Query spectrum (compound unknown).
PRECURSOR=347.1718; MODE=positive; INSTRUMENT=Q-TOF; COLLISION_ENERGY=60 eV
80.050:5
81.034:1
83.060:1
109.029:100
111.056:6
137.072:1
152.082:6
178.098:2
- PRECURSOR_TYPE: [M+H]+
- Which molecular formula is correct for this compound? C17H22N4O4
- Proposed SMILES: Cc1occc1C(=O)N1CCOC(CN(C)c2nccn(C)c2=O)C1
